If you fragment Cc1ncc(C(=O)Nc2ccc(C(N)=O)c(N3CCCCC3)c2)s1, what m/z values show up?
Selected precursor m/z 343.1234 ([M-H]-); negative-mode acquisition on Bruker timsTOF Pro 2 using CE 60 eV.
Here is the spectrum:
98.007 100 C4H4NS-
117.049 5
157.064 4
175.038 24 C8H5N3O2-
188.090 3
194.082 4
244.111 4
256.043 10
256.050 5
267.128 4
281.050 44 C14H9N4OS-
Collision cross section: 190.0
